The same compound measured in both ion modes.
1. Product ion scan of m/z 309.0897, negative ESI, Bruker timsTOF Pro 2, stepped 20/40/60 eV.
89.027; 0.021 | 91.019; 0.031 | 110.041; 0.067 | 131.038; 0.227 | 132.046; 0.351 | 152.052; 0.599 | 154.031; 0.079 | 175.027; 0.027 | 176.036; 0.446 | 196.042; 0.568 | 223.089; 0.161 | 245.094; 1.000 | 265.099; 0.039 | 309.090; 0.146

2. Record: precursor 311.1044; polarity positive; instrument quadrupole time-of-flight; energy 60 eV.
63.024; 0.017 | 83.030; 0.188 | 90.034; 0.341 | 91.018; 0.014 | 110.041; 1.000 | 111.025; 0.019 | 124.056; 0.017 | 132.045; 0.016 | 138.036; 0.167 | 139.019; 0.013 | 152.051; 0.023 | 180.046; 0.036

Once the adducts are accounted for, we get 310.0970 from 309.0897 as [M-H]-; 310.0971 from 311.1044 as [M+H]+.
Q: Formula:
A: C14H15FN2O5
Q: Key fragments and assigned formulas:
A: from the [M-H]- precursor, 245.094 C13H13N2O3-, 196.042 C9H7FNO3-, 176.036 C9H6NO3-, 152.052 C8H7FNO-, 132.046 C8H6NO-
Q: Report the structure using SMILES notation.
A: CC(=O)Nc1cc(C(=O)N2CCOCC2C(=O)O)ccc1F
